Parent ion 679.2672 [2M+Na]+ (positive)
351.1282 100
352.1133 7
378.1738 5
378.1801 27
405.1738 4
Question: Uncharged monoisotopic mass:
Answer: 328.1399
Question: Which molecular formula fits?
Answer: C16H19F3N2O2
Question: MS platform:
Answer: Bruker timsTOF Pro 2
Question: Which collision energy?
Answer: 40 eV
Question: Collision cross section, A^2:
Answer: 246.0
